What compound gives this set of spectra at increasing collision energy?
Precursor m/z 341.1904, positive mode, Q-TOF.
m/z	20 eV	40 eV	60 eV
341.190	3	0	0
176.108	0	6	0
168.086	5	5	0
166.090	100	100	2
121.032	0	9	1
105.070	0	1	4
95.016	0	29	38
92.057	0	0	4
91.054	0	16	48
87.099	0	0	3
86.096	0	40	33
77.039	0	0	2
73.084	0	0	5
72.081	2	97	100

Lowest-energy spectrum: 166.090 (C6H16NO2S+) on top. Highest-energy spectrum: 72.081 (C4H10N+) on top.
Precursor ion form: [M+H]+
Give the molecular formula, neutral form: C17H28N2O3S
Compound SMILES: c1ccccc1C(C)(C)CNC(=O)N(CC)C(C)CS(C)(=O)=O
Identify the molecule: 3-ethyl-3-(1-methanesulfonylpropan-2-yl)-1-(2-methyl-2-phenylpropyl)urea
